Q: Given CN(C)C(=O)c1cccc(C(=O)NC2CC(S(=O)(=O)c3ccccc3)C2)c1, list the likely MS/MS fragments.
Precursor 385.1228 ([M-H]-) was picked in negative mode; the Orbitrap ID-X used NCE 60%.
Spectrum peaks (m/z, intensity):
INTENSE (> 30 %): 141.001 [C6H5O2S-]	123.008	63.962 [O2S-]
MODERATE (5–30 %): 93.034	81.034 [C5H5O-]
FAINT (≤ 5 %): 317.060	97.029	95.013	69.034 [C4H5O-]
